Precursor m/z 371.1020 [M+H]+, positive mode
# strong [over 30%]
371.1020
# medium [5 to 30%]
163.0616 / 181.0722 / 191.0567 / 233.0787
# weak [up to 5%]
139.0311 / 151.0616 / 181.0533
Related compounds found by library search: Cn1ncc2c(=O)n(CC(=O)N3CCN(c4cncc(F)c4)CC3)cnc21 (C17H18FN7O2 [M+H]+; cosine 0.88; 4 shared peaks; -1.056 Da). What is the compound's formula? C17H15ClN6O2. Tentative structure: c1(Cl)ccc(CCc2noc(Cn3cnc4ncn(C)c4c3=O)n2)cc1. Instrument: Orbitrap ID-X. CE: NCE 20.
